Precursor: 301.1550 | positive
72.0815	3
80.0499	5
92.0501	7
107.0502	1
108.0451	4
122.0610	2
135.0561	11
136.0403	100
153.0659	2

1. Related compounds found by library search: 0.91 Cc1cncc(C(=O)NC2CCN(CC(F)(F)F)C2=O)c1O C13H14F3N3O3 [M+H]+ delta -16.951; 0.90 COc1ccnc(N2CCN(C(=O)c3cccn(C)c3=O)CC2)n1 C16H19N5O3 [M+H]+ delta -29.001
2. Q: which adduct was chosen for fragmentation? [M+H]+
3. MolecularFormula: C17H20N2O3
4. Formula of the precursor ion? C17H21N2O3+
5. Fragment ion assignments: 136.0403 C7H6NO2+; 135.0561 C7H7N2O+; 108.0451 C6H6NO+; 92.0501 C6H6N+; 80.0499 C5H6N+
6. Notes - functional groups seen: amide; benzene ring; pyridine
7. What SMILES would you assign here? CCC(CNC(=O)c1c[nH]c(C)cc1=O)Oc1ccccc1
8. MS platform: Bruker timsTOF Pro 2
9. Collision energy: 40 eV
10. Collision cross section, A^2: 170.2
